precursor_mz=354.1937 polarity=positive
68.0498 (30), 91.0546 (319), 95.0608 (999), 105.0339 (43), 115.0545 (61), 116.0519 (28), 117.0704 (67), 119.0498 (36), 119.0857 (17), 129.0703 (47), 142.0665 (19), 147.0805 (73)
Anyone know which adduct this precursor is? [M+H]+
Give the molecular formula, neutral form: C19H23N5O2
Do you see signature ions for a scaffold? 91.0546 = benzyl/tropylium
Annotated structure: CCn1c(C2OCCC2c2ccccc2)nn(Cc2ccnn2C)c1=O
Instrument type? Bruker timsTOF Pro 2
CE: 60 eV
CCS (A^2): 181.4
